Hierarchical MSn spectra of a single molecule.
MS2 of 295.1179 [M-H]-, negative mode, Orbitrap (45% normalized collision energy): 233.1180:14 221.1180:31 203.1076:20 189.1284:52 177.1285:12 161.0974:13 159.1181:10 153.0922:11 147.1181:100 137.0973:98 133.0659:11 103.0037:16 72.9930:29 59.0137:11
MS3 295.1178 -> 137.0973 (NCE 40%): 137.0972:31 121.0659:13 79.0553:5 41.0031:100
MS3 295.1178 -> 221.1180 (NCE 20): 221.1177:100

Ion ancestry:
C15H19O6- -(C6H6O5)-> C9H13O-
C15H19O6- -(C2H2O3)-> C13H17O3-
Question: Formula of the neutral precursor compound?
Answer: C15H20O6
Question: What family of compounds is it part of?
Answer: Lipids and lipid-like molecules > Prenol lipids > Terpene lactones
Question: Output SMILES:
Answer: OC(=O)C1=CC2CC(C)(C)CC23C1COC(=O)C3(O)CO
